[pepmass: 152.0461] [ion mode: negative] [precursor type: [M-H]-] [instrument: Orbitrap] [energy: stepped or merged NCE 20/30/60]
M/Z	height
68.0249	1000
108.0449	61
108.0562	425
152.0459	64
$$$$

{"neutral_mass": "153.0538", "fragments": "108.0562 C5H6N3-, 68.0249 C2H2N3-", "formula": "C6H7N3O2", "groups": "carboxylic acid", "smiles": "C1(C(=O)O)(n2nccn2)CC1"}
